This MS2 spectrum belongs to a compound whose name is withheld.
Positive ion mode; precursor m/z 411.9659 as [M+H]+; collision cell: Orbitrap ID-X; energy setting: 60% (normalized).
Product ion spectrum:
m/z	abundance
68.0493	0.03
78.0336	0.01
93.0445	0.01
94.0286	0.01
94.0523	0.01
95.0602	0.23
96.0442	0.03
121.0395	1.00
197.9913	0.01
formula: C15H15Br2N3O
smiles: CC(C)c1cc(Br)c(NC(=O)Nc2cccnc2)c(Br)c1
